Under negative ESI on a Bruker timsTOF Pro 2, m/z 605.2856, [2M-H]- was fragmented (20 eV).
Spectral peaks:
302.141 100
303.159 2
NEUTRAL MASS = 303.1471
FORMULA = C17H21NO4
FRAGMENTS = 302.141 C17H20NO4-
